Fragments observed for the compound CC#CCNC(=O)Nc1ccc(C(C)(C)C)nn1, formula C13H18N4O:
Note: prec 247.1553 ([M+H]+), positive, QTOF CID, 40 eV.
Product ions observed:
> 30 % at m/z 152.119 [C8H14N3+]	137.095.
5–30 % at m/z 122.072	178.098 [C9H12N3O+]	136.088 [C7H10N3+]	109.064	96.057 [C4H6N3+]	163.075 [C8H9N3O+].
